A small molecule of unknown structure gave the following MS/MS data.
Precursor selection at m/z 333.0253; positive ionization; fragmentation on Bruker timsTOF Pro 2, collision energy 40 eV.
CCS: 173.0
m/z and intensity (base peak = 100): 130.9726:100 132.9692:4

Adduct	[M+H]+
Formula	C11H13ClN4O2S2
Smiles	O=S(=O)(NCc1cn(Cc2sccc2Cl)nn1)C1CC1
